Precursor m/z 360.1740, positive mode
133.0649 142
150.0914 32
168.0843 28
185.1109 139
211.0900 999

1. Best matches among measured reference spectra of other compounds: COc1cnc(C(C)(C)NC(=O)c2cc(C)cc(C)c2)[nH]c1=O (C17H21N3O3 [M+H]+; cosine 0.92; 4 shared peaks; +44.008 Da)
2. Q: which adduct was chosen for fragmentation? [M+H]+
3. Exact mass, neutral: 359.1667
4. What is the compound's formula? C19H25N3O2S
5. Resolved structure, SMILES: CC(C)(C)c1nc(CCNC(=O)NC2c3ccccc3CC2O)cs1
6. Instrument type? Orbitrap ID-X
7. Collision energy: NCE 30
